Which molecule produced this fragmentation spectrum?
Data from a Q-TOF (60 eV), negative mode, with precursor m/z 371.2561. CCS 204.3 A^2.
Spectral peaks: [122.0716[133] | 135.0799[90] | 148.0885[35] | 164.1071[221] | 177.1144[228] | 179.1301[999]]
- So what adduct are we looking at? [M-H]-
- Which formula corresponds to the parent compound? C20H32N6O
- Output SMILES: N1(C(=O)Cc2c(C)nn(CC(C)C)c2C)CCC(c2n[nH]c(CC)n2)CC1
